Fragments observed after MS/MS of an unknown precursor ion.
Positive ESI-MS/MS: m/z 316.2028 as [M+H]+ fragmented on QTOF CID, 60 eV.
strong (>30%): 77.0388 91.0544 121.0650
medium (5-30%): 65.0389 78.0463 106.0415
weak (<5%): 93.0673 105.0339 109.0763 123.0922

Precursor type [M+H]+; M(neutral) = 316.2028 - 1.0073 = 315.1955 Da.
18 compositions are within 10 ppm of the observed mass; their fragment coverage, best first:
C15H26FN3O3 -0.9 ppm, 100%
C18H25N3O2 +2.7 ppm, 100%
C15H29N3O2S -8.0 ppm, 100%
No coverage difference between C18H25N3O2 and C15H26FN3O3 was observed; formula = C18H25N3O2 (+2.7 ppm, RDBE 8).
Top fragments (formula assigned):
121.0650 C8H9O+, loss of C10H17N3O
91.0544 C7H7+, loss of C11H19N3O2; benzyl/tropylium
78.0463 C6H6+, loss of C12H20N3O2
77.0388 C6H5+, loss of C12H21N3O2; phenyl
65.0389 C5H5+, loss of C13H21N3O2
All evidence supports C18H25N3O2 with the connectivity COc1cccc(Cn2nc(C)c(C3COCCN3C)c2C)c1.
